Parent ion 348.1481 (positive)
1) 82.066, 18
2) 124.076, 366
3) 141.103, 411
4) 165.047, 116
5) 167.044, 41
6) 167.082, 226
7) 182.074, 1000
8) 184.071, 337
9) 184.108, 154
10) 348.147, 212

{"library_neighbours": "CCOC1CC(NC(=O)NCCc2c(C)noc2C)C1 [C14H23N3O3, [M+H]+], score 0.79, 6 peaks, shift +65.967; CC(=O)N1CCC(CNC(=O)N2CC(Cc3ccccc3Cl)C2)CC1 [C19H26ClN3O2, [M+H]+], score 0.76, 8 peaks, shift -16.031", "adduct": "[M+H]+", "formula": "C18H22ClN3O2", "groups": "urea, benzene ring, aryl chloride", "smiles": "Cc1noc(C)c1CCNC(=O)NCC1(c2cccc(Cl)c2)CC1", "name": "3-{[1-(3-chlorophenyl)cyclopropyl]methyl}-1-[2-(3,5-dimethyl-1,2-oxazol-4-yl)ethyl]urea", "instrument": "Bruker timsTOF Pro 2", "collision_energy": "20 eV", "ccs": "171.8"}
